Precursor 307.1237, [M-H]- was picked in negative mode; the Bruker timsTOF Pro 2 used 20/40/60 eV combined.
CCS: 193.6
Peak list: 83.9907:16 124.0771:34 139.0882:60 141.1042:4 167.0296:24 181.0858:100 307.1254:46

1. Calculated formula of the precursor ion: C14H19N4O2S-
2. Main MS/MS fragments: 181.0858 C8H11N3O2-; 167.0296 C7H7N2OS-; 141.1042 C7H13N2O-; 139.0882 C7H11N2O-; 124.0771 C7H10NO-; 83.9907 C3H2NS-
3. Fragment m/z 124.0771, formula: C7H10NO-
4. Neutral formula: C14H20N4O2S
5. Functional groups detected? urea; thiazole
6. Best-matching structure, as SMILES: CCC(NC(=O)Nc1cc(C(C)(C)C)on1)c1nccs1
